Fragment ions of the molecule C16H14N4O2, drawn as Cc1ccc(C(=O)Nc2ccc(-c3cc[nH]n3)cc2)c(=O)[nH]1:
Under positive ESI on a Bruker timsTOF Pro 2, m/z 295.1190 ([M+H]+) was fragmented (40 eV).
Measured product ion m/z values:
TALL, 30-100%: 136.0398 [C7H6NO2+] | MEDIUM, 5-30%: 80.0502 [C5H6N+]; 108.0451 [C6H6NO+]; 160.0877 [C9H10N3+]; 248.0952; 249.1029; 277.1088 [C16H13N4O+] | SHORT, 0-5%: 116.0502; 210.0794 [C13H10N2O+]
CCS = 171.7
